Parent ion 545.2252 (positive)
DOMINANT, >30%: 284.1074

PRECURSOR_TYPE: [2M+Na]+. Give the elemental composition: C12H17F2NO3. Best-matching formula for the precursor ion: C24H34F4N2NaO6+. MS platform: Bruker timsTOF Pro 2. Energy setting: 20 eV. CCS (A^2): 214.4.
